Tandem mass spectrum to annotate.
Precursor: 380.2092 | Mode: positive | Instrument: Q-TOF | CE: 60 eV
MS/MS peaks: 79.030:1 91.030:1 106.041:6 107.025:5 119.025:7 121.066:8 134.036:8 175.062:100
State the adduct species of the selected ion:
[M+H]+
So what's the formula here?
C21H25N5O2
So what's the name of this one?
2-(4-methoxyphenyl)-N-{2-methyl-[1,2,4]triazolo[1,5-a]pyridin-6-yl}azepane-1-carboxamide
Structure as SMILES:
COc1ccc(C2CCCCCN2C(=O)Nc2ccc3nc(C)nn3c2)cc1
